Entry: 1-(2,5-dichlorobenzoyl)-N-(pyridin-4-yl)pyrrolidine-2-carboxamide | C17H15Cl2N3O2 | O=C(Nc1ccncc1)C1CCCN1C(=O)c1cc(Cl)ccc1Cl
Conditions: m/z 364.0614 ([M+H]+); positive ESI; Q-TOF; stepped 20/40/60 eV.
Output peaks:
mz_values = [95.0613, 144.9613, 172.9570, 242.0142, 270.0096, 364.0625];
intensity_values = [46, 15, 100, 17, 7, 52];
label = ["C5H7N2+", "C6H3Cl2+", "C7H3Cl2O+", "C11H10Cl2NO+", "C12H10Cl2NO2+", "C17H16Cl2N3O2+"]
